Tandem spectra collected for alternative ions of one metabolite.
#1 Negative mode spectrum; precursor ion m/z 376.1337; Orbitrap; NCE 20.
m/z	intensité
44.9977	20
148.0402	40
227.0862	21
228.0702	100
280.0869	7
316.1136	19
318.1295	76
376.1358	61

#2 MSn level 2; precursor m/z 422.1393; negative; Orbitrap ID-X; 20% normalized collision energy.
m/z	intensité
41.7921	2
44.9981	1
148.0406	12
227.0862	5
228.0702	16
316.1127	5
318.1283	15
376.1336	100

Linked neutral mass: 377.1410 from 376.1337 as [M-H]-; 377.1411 from 422.1393 as [M+HCOO]-
FORMULA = C18H23N3O4S
FRAGMENTS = from the [M+HCOO]- precursor, 376.1336 C18H22N3O4S-; 318.1283 C16H20N3O2S-; 316.1127 C16H18N3O2S-; 228.0702 C10H14NO3S-; 148.0406 C8H6NO2-
NAME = 2-[4-(butan-2-ylsulfamoyl)phenoxy]-N-(pyridin-4-ylmethyl)acetamide
SMILES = CCC(C)NS(=O)(=O)c1ccc(OCC(=O)NCc2ccncc2)cc1
